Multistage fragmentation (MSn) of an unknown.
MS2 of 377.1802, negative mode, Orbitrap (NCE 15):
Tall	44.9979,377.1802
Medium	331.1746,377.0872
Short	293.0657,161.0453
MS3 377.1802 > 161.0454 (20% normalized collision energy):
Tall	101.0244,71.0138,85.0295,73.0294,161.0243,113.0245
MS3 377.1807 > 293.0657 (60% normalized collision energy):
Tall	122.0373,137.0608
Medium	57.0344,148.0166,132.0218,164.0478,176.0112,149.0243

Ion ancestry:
C17H29O9- -(C11H20O4)-> C6H9O5-
Q: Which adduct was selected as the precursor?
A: [M+HCOO]-
Q: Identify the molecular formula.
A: C16H28O7
Q: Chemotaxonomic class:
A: Organooxygen compounds
Q: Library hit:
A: (1R,4S,6R)-1,3,3-Trimethyl-2-oxabicyclo[2.2.2]oct-6-yl beta-D-glucopyranoside
Q: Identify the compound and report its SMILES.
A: CC1(C)OC2(C)CCC1CC2OC1OC(CO)C(O)C(O)C1O
Q: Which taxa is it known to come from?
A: Atractylodes lancea, Atractylodes japonica, Salvia officinalis, Salvia bucharica
